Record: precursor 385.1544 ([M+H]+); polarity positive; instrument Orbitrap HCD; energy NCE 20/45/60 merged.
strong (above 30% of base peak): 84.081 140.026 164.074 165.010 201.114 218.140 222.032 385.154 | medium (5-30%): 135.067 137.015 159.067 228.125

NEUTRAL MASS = 384.1465
PRECURSOR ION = C19H22ClN6O+
FRAGMENTS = 228.125 C12H14N5+; 218.140 C11H16N5+; 201.114 C11H13N4+; 159.067 C8H7N4+; 140.026 C7H7ClN+; 135.067 C6H7N4+; 84.081 C5H10N+
DIAGNOSTIC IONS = 84.081 = tetrahydropyridinium (piperidine type)
FORMULA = C19H21ClN6O
RDBE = 12
GROUPS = amide, aniline nitrogen, benzene ring, piperidine, pyrimidine, aryl chloride
SMILES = C1CCN(c2ncnc3[nH]ccc23)CC1NC(=O)CNc1cccc(Cl)c1
NAME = BTK IN-1
